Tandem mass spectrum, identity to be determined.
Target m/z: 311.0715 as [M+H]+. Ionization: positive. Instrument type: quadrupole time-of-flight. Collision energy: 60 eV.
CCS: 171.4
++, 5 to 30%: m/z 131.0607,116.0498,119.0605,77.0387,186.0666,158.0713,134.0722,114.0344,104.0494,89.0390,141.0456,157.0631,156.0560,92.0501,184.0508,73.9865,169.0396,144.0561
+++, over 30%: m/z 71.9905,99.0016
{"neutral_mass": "310.0637", "precursor_ion": "C14H11N6OS+", "fragments": "99.0016 C3H3N2S+; 77.0387 C6H5+", "diagnostic_ions": "77.0387 = phenyl", "formula": "C14H10N6OS", "rdbe": "13", "groups": "benzene ring; pyrazole; pyrimidine", "smiles": "O=c1c2cnn(-c3ccccc3)c2ncn1Cc1cnsn1", "name": "1-phenyl-5-[(1,2,5-thiadiazol-3-yl)methyl]-1H,4H,5H-pyrazolo[3,4-d]pyrimidin-4-one"}
